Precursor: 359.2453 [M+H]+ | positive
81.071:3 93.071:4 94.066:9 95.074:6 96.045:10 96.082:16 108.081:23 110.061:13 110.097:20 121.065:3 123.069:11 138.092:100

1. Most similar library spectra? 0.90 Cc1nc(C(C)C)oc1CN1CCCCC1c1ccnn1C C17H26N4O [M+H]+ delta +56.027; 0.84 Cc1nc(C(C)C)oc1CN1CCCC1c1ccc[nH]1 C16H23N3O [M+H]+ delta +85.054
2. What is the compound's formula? C20H30N4O2
3. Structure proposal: Cc1nc(C(C)C)oc1CN1CC2CCCC2(c2nc(C(C)C)no2)C1
4. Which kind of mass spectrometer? Bruker timsTOF Pro 2
5. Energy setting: 60 eV
6. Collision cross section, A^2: 192.0
